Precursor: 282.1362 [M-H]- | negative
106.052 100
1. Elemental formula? C15H17N5O
2. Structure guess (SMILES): N#Cc1ncccc1NCC1CCCOC1c1cn[nH]c1
3. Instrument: Bruker timsTOF Pro 2
4. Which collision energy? 60 eV
5. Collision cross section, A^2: 177.3
